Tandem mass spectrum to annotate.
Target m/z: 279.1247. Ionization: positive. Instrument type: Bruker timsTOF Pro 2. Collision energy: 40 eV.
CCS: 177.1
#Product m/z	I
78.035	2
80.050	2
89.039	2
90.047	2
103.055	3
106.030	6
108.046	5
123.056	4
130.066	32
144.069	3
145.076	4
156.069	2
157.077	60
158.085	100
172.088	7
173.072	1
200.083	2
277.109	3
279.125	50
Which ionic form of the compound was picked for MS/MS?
[M+H]+
What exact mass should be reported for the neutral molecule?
278.1168
Ion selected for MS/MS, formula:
C16H15N4O+
Main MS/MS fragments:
172.088 C10H10N3+, 158.085 C10H10N2+, 157.077 C10H9N2+, 108.046 C6H6NO+, 106.030 C6H4NO+
Annotate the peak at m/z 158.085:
C10H10N2+
What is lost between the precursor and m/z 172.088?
C6H5NO
Write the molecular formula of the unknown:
C16H14N4O
Compute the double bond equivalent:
12
List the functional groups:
amide; benzene ring; pyridine; imidazole
Enter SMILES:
O=C(NCc1ccc(-n2ccnc2)cc1)c1cccnc1
